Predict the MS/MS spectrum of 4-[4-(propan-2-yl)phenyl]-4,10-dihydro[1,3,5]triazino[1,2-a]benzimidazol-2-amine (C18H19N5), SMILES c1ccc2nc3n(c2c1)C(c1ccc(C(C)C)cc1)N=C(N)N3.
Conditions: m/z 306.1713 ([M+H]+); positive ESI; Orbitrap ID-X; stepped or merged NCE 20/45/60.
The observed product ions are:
```
306.1715|100%
159.0665|56%
148.1119|55%
289.1459|19%
273.1147|13%
274.1223|10%
133.0884|9%
106.0648|7%
121.0646|7%
134.0711|5%
112.0754|4%
79.0538|4%
135.0802|3%
191.0337|3%
```
